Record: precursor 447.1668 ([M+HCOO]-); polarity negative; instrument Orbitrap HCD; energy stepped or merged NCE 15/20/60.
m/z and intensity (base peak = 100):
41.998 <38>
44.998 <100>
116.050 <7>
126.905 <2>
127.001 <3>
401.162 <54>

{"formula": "C23H22N4O3", "diagnostic_ions": "41.998 = cyanate", "smiles": "NC(=O)c1cc(C(=O)N2CCOC3(CCc4ccccc43)C2)nn1-c1ccccc1"}
